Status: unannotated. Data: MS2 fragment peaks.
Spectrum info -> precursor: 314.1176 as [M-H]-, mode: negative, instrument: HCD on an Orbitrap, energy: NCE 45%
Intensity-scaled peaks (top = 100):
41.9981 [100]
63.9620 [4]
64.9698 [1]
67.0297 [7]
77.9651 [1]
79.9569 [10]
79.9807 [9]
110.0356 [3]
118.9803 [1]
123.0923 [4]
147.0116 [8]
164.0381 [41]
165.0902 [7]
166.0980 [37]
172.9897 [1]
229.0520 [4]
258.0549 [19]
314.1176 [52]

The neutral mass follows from [M-H]- as 314.1176 + 1.0073 = 315.1249 Da.
Q: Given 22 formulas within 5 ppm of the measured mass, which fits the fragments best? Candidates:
C13H21N3O4S -1.3 ppm, 100%
C11H15F2N7O2 -2.1 ppm, 88%
C12H19FN5O2P -3.7 ppm, 89%
The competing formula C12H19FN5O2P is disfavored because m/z 79.9569, explained by C13H21N3O4S as O3S-, is not a subformula ion of it.
Since C13H21N3O4S explains more fragment intensity than any rival, it was chosen (-1.3 ppm, RDBE 5).
The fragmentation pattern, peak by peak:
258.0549 C9H12N3O4S-, loss of butene (C4H8)
166.0980 C8H12N3O-, loss of C5H8O3S
165.0902 C8H11N3O-, loss of C5H9O3S
164.0381 C5H10NO3S-, loss of C8H10N2O
147.0116 C5H7O3S-, loss of C8H13N3O
79.9807 H2NO2S-, loss of C13H18N2O2
79.9569 O3S-, loss of C13H20N3O
67.0297 C3H3N2-, loss of C10H17NO4S
41.9981 CNO-, loss of C12H20N2O3S; cyanate
Fragment-to-structure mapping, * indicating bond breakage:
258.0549 *n1cc(C(=O)NS(=O)(=O)C2CCCOC2)cn1
166.0980 *NC(=O)c1cnn(C(C)(C)C)c1
165.0902 *NC(=O)c1cnn(C(C)(C)C)c1
164.0381 *NS(=O)(=O)C1CCCOC1
Correct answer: CC(C)(C)n1cc(C(=O)NS(=O)(=O)C2CCCOC2)cn1 with formula C13H21N3O4S
